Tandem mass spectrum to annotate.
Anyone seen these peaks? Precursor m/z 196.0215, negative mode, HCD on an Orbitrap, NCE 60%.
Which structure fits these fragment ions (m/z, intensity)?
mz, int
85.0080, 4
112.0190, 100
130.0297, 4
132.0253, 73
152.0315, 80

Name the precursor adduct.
[M-H]-
Enter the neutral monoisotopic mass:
197.0288
Precursor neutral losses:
CO2 (carbon dioxide) to 152.0315
Deduce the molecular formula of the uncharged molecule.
C9H5F2NO2
Ring/double-bond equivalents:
7
Which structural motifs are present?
carboxylic acid, benzene ring, indole, aryl fluoride
Structure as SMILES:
c1(C(=O)O)cc2c(F)c(F)ccc2[nH]1
Name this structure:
4,5-DIFLUORO-1H-INDOLE-2-CARBOXYLIC ACID
